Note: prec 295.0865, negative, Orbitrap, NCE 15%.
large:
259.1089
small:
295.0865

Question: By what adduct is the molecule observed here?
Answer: [M+Cl]-
Question: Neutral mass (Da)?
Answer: 260.1161
Question: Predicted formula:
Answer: C14H16N2O3
Question: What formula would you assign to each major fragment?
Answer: 259.1089 C14H15N2O3-
Question: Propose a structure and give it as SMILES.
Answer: c12c(NC(=O)C3(C)COC3)cccc1C(=O)N(C)C2
